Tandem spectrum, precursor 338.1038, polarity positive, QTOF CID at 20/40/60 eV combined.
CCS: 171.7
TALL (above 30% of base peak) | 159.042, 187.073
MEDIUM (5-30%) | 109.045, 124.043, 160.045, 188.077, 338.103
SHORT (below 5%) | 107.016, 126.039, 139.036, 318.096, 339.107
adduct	[M+H]+
formula	C14H18F3NO3S
name	N-(2-methanesulfonylethyl)-2-methyl-2-[3-(trifluoromethyl)phenyl]propanamide
smiles	CC(C)(C(=O)NCCS(C)(=O)=O)c1cccc(C(F)(F)F)c1
